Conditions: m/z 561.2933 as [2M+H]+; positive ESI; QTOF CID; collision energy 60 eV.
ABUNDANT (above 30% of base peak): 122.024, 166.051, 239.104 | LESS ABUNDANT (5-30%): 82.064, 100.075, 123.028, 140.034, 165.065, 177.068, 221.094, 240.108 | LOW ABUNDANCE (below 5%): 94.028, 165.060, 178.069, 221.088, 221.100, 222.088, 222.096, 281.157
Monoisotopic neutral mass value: 280.1423. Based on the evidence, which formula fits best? C14H20N2O4. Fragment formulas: 239.104 C11H15N2O4+; 177.068 C9H9N2O2+; 166.051 C8H8NO3+; 165.065 C8H9N2O2+; 140.034 C6H6NO3+; 122.024 C6H4NO2+; 100.075 C5H10NO+; 82.064 C5H8N+. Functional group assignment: amide; pyridine; morpholine. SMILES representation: [nH]1ccc(C(=O)N2CCOC(COC(C)C)C2)cc1=O.
